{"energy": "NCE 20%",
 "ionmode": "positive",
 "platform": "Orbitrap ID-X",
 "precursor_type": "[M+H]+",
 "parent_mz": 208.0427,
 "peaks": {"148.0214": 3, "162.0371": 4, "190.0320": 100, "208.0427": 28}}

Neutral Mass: 207.0354
Formula: C10H9NO2S
Smiles: O=C(O)CCc1nc2ccccc2s1
